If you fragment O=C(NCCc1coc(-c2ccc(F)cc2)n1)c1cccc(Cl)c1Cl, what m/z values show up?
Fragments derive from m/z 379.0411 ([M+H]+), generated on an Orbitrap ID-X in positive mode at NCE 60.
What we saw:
69.0332 = 100
172.9553 = 97 = C7H3Cl2O+
122.0397 = 83
190.0661 = 14 = C11H9FNO+
135.0601 = 13
162.0712 = 13 = C10H9FN+
43.0177 = 6 = C2H3O+
123.0238 = 6
53.0020 = 6 = C3HO+
162.9710 = 5
121.0445 = 5
109.0445 = 5 = C7H6F+
41.0385 = 5
115.0539 = 4
128.0021 = 4
126.9943 = 3
155.0004 = 3
